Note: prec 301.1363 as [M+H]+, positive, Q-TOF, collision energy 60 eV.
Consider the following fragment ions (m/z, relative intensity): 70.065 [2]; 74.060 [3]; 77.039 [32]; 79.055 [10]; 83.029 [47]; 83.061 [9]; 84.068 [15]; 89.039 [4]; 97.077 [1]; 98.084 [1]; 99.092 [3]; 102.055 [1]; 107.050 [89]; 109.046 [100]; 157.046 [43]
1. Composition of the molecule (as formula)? C14H18F2N2O3
2. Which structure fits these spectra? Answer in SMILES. O=C(O)CN1CCN(Cc2cccc(OC(F)F)c2)CC1
